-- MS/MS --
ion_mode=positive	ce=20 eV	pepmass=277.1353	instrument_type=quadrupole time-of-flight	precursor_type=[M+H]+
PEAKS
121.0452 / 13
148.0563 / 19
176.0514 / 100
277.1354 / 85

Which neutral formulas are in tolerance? C10H20F4N2S (-1.1 ppm), C12H18F2N2O3 (-1.9 ppm), C15H17FN2O2 (+2.2 ppm), C12H21ClF4 (+4.5 ppm), C10H18ClFN6 (+5.3 ppm); 19 CHNOPSFCl formulas within 10 ppm
State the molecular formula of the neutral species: C15H17FN2O2
Canonical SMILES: C1(C)COCCN1Cc1coc(-c2ccc(F)cc2)n1
